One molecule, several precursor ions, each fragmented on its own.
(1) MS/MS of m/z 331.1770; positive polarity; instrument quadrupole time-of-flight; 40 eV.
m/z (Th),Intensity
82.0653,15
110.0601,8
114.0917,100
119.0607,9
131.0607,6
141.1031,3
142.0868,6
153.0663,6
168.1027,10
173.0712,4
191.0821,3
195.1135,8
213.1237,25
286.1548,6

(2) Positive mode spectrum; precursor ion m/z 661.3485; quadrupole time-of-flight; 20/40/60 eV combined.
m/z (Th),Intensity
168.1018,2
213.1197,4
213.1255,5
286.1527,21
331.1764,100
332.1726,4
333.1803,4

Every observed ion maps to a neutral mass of 330.1697 from 331.1770 as [M+H]+, 330.1706 from 661.3485 as [2M+H]+.
MolecularFormula:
C17H22N4O3
Identify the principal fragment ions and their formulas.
from the [2M+H]+ precursor, 331.1764 C17H23N4O3+
Structure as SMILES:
O=C(CCn1cnc2ccccc21)N1CCCC1(COC)C(N)=O
